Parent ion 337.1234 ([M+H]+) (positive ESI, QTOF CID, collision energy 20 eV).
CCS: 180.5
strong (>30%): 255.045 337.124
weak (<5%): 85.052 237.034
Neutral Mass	336.1153
Precursor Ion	C16H19ClFN4O+
Fragments	255.045 C10H9ClFN4O+
Formula	C16H18ClFN4O
Rdbe	9
Groups	amide, benzene ring, aryl fluoride, aryl chloride
Smiles	O=C(Cc1c(F)cccc1Cl)Nc1ncn(C2CCCCC2)n1
